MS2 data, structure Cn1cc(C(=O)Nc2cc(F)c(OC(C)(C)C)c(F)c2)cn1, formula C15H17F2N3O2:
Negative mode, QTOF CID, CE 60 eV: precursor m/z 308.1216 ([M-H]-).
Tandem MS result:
94.9942 472
122.0052 486 C6HFNO-
143.0191 999 C6H3F2NO-
144.0016 25
154.0105 39 C7H2F2NO-
170.0059 487 C7H2F2NO2-
180.0254 33
187.0304 23
207.0377 198 C10H5F2N2O-
235.0207 159
250.0426 44
